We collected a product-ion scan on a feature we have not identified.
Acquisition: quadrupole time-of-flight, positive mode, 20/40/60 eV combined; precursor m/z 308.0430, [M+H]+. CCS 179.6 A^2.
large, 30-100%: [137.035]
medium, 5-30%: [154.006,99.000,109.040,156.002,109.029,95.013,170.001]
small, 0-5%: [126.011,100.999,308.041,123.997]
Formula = C13H10ClN3O4
Smiles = Cn1nc(C(=O)Nc2cc(Cl)cc(C(=O)O)c2)ccc1=O
Name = 3-chloro-5-(1-methyl-6-oxo-1,6-dihydropyridazine-3-amido)benzoic acid
